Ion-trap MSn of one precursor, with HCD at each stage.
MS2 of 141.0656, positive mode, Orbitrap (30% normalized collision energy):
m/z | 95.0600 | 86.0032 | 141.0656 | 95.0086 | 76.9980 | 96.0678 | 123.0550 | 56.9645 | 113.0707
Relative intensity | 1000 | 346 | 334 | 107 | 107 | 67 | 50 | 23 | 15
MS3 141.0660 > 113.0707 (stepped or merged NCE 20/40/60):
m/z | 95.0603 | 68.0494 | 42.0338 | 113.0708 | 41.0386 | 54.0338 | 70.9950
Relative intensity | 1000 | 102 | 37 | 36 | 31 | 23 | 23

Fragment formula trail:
C6H9N2O2+ -(CO)-> C5H9N2O+
1. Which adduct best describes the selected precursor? [M+H]+
2. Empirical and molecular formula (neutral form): C6H8N2O2
3. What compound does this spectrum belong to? 2-(1-methyl-1H-pyrazol-5-yl)acetic acid
4. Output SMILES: Cn1nccc1CC(=O)O
